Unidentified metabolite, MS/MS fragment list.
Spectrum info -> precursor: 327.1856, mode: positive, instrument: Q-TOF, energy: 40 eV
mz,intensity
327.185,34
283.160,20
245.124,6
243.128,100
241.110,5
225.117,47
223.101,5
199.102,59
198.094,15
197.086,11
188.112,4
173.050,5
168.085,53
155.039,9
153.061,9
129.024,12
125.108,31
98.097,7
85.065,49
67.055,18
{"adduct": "[M+H]+", "fragments": "283.160 C13H23N4OS+; 243.128 C10H19N4OS+; 225.117 C10H17N4S+; 199.102 C8H15N4S+; 85.065 C5H9O+", "formula": "C15H26N4O2S", "smiles": "CC1CCN(c2nnc(SCCO)n2CC2CCCO2)CC1", "name": "2-{[5-(4-methylpiperidin-1-yl)-4-[(oxolan-2-yl)methyl]-4H-1,2,4-triazol-3-yl]sulfanyl}ethan-1-ol"}
